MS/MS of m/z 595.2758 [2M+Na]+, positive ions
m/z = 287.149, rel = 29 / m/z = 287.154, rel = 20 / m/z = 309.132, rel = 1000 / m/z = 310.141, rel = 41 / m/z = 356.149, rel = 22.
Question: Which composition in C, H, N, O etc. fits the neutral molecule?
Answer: C15H18N4O2
Question: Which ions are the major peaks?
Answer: 309.132 C15H18N4NaO2+
Question: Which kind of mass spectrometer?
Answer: Bruker timsTOF Pro 2
Question: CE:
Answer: 20 eV
Question: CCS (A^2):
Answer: 236.2
